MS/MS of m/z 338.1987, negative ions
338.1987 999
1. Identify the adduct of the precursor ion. [M-H]-
2. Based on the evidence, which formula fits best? C19H25N5O
3. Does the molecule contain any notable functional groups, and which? amide, secondary amine, aniline nitrogen, benzene ring, piperidine
4. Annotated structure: Cc1ccc(Nc2cccc(C(=O)NCC3(C)CCNCC3)c2)nn1
5. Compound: N-[(4-methylpiperidin-4-yl)methyl]-3-[(6-methylpyridazin-3-yl)amino]benzamide
6. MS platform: Orbitrap ID-X
7. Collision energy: 20% (normalized)
